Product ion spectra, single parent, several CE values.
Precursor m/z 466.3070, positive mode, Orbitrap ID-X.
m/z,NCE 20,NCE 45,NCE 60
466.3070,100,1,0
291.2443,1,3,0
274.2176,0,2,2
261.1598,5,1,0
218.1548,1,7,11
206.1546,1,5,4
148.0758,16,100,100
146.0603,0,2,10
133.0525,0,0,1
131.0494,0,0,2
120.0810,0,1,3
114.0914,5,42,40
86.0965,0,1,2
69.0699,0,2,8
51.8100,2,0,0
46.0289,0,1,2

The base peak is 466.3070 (C28H40N3O3+) when the collision energy is low and 148.0758 (C9H10NO+) when it is high.
- In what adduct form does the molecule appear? [M+H]+
- Major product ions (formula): 218.1548 C14H20NO+, 148.0758 C9H10NO+, 146.0603 C9H8NO+, 114.0914 C6H12NO+
- Give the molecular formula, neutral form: C28H39N3O3
- Report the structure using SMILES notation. CC(C)C(CN1CCC(C)(c2cccc(O)c2)C(C)C1)NC(=O)C1Cc2ccc(O)cc2CN1
- Give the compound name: JDTic
